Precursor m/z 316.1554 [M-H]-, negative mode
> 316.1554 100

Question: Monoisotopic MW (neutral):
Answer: 317.1627
Question: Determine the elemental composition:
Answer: C18H23NO4
Question: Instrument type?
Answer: Orbitrap ID-X
Question: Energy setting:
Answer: NCE 20%
